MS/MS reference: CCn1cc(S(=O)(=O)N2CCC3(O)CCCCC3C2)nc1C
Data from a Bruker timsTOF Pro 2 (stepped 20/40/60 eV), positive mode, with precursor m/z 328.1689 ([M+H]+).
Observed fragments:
strong (>30%)	173.039, 202.065, 310.158 [C15H24N3O2S+]
medium (5-30%)	121.102 [C9H13+], 136.113 [C9H14N+], 137.120 [C9H15N+], 190.065, 328.169 [C15H26N3O3S+]
weak (<5%)	77.038 [C6H5+], 79.054 [C6H7+], 93.070 [C7H9+], 108.081 [C7H10N+], 109.076 [C6H9N2+], 109.089 [C7H11N+], 191.049
